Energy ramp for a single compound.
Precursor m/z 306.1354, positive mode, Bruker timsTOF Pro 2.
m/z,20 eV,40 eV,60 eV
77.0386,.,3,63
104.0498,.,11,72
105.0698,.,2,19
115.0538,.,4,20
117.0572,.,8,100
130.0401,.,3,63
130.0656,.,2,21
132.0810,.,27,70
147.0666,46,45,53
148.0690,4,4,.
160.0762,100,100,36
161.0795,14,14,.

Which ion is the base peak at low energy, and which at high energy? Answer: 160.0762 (C10H10NO+) and 117.0572 (C8H7N+), respectively.
adduct: [M+H]+
formula: C17H15N5O
smiles: c1ccc(N2CC(Nc3ccc4nccnc4n3)CC2=O)cc1
